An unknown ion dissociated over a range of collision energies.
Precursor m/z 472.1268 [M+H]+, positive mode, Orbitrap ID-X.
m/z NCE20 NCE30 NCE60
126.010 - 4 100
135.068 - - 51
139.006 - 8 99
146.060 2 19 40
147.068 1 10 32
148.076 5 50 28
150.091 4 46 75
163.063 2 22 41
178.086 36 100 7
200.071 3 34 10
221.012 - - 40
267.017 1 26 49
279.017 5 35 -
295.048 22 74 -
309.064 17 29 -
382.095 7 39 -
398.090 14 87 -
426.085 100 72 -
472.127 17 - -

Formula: C23H22ClN3O6
Smiles: CCOC(=O)c1nn(-c2ccccc2Cl)c(=O)cc1OCC(=O)Nc1cc(C)ccc1OC
